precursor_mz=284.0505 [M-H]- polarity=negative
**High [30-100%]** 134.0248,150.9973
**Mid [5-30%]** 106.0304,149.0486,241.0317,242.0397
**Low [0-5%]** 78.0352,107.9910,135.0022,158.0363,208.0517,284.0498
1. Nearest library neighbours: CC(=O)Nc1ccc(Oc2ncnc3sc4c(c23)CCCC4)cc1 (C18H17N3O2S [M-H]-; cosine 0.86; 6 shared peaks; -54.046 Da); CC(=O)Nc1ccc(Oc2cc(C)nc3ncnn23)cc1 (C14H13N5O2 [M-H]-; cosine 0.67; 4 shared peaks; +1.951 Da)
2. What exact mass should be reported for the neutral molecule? 285.0572
3. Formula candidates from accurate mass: C14H8F5N (+0.3 ppm), C14H11N3O2S (+2.0 ppm), C6H7F4N7O2 (-6.9 ppm), C7H11F3N5O2P (-8.7 ppm); 41 CHNOPSFCl formulas within 10 ppm
4. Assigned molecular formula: C14H11N3O2S
5. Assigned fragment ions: 242.0397 C12H8N3OS-; 150.9973 C6H3N2OS-; 149.0486 C8H7NO2-; 134.0248 C7H4NO2-; 106.0304 C6H4NO-
6. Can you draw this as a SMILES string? CC(=O)Nc1ccc(Oc2ncnc3ccsc23)cc1
7. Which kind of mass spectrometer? Bruker timsTOF Pro 2
8. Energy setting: 40 eV
9. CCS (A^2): 165.9
